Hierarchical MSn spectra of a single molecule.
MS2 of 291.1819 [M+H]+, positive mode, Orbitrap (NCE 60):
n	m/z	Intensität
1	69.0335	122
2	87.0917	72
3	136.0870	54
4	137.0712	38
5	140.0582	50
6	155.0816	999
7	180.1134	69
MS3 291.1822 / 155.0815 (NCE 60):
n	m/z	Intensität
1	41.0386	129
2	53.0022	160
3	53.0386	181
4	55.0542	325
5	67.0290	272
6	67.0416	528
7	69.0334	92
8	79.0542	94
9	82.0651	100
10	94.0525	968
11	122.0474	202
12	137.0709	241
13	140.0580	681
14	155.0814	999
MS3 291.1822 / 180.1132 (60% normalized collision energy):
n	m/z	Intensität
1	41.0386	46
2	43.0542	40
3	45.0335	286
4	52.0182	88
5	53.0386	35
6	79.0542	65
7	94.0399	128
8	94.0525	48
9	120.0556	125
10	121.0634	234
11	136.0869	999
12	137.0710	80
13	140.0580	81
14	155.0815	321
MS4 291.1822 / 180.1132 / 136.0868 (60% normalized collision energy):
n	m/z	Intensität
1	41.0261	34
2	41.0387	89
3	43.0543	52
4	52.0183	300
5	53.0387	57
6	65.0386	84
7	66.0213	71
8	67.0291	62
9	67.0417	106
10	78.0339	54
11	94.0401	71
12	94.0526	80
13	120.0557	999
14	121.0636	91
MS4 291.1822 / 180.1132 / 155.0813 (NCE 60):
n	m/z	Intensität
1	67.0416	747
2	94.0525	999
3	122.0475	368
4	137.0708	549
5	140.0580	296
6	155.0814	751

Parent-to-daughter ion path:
C15H23N4O2+, minus C8H12N2 gives C7H11N2O2+
C15H23N4O2+, minus C6H9NO gives C9H14N3O+, minus C2H4O gives C7H10N3+
{"formula": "C15H22N4O2", "smiles": "CC(C)c1cc(C(=O)N2CCN(C(=O)C3CC3)CC2)n[nH]1"}
